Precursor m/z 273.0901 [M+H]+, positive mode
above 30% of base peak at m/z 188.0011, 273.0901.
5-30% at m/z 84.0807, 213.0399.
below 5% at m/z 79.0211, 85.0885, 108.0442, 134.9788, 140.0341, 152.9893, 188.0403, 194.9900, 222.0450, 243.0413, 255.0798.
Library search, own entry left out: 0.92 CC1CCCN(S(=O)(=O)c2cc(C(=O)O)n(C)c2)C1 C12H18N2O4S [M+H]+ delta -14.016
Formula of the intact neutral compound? C11H16N2O4S
Peak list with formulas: 188.0011 C6H6NO4S+, 108.0442 C6H6NO+, 84.0807 C5H10N+
Which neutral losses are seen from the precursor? C5H11N (piperidine) to 188.0011
Annotated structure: Cn1cc(S(=O)(=O)N2CCCCC2)cc1C(=O)O
Instrument: Orbitrap ID-X
Collision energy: 20% (normalized)
